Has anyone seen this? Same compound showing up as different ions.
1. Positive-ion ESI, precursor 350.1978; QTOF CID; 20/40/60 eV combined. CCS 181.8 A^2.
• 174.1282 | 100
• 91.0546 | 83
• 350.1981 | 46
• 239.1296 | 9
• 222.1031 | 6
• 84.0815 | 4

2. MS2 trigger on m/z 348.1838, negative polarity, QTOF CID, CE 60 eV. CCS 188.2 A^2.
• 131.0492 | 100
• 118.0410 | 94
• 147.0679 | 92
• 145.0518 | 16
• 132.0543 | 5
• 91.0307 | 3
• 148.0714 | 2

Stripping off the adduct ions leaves 349.1905 from 350.1978 as [M+H]+; 349.1911 from 348.1838 as [M-H]-.
{"formula": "C20H23N5O", "fragments": "from the [M+H]+ precursor, 174.1282 C12H16N+, 91.0546 C7H7+, 84.0815 C5H10N+", "name": "1-benzyl-N-({3H-imidazo[4,5-b]pyridin-2-yl}methyl)piperidine-2-carboxamide", "smiles": "O=C(NCc1nc2cccnc2[nH]1)C1CCCCN1Cc1ccccc1"}
